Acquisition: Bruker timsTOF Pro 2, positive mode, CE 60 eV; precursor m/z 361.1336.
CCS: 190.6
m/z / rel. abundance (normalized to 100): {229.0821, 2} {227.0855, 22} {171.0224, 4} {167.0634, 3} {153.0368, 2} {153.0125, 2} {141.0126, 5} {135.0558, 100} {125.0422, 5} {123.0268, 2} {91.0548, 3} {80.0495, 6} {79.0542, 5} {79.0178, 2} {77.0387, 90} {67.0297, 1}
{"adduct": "[M+H]+", "candidate_formulas": "C17H20N4O3S (+2.0 ppm), C16H22ClFN2O4 (+3.1 ppm), C15H22F5O2P (-4.0 ppm), C21H22ClFO2 (-8.1 ppm), C15H25ClF3O2P (+8.5 ppm); 98 CHNOPSFCl formulas within 10 ppm", "formula": "C17H20N4O3S", "smiles": "COC(=O)c1sc(NC(=O)c2cc(C3CC3)[nH]n2)nc1C1CCCC1"}
